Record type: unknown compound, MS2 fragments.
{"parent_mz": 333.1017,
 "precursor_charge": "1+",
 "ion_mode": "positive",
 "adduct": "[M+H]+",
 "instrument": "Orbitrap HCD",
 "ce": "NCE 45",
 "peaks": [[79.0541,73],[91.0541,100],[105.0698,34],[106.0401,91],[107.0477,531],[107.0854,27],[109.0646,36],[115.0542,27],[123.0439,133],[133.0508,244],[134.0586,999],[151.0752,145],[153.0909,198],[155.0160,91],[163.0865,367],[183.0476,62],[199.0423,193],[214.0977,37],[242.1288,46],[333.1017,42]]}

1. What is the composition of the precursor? C15H17N4O3S+
2. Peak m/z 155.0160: C7H7O2S+
3. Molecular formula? C15H16N4O3S
4. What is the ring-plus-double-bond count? 10
5. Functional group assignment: sulfonamide; benzene ring; pyrazole; pyrimidine
6. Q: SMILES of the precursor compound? CCOc1ccc(S(=O)(=O)Nc2cnc3ccnn3c2)cc1C
